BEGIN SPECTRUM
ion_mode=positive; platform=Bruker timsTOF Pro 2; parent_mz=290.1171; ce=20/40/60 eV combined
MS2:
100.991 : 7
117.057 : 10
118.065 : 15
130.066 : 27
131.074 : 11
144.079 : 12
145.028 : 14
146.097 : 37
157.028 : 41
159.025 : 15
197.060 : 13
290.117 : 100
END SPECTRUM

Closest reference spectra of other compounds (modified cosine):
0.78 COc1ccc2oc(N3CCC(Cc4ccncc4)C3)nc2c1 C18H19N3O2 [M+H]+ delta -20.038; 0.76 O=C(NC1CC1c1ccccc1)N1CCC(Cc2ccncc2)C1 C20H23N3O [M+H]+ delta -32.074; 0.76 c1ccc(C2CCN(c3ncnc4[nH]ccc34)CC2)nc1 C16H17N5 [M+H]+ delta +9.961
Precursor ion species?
[M+H]+
Formula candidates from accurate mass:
C14H16ClN5 (+1.4 ppm), C12H20NO5P (+6.6 ppm), C10H22F2NO2PS (+7.4 ppm); 37 CHNOPSFCl formulas within 10 ppm
Formula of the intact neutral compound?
C14H16ClN5
Which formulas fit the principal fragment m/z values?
157.028 C5H6ClN4+, 146.097 C10H12N+, 145.028 C4H6ClN4+, 130.066 C9H8N+, 118.065 C8H8N+
What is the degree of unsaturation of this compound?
9
Identify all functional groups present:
pyridine; pyrrolidine; pyrimidine; aryl chloride
Compound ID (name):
5-chloro-6-{3-[(pyridin-4-yl)methyl]pyrrolidin-1-yl}pyrimidin-4-amine
SMILES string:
Nc1ncnc(N2CCC(Cc3ccncc3)C2)c1Cl
